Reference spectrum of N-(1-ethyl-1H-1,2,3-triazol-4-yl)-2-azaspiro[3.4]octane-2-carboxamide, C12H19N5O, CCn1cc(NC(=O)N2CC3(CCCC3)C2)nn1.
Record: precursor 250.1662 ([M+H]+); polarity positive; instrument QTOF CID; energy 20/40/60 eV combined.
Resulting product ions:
67.0548/8 <C5H7+>
77.0389/3 <C6H5+>
91.0547/2 <C7H7+>
93.0704/5 <C7H9+>
95.0863/26 <C7H11+>
111.0309/78 <C3H3N4O+>
112.1131/41 <C7H14N+>
138.0925/3 <C8H12NO+>
139.0624/100 <C5H7N4O+>
156.0886/4 <C5H10N5O+>
250.1670/46 <C12H20N5O+>
